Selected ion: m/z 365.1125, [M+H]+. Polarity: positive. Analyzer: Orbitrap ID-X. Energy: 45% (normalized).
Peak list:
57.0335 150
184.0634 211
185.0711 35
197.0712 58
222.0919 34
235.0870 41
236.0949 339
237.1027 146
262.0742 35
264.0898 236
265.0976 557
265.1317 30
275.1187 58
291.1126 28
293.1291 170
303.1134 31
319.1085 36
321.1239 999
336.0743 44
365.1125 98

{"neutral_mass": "364.1059", "formula": "C20H16N2O5", "rdbe": "14", "class": "Camptothecins", "smiles": "CCC1(O)C(=O)OCc2c1cc1n(c2=O)Cc2cc3c(O)cccc3nc2-1", "name": "10-Hydroxycamptothecin"}
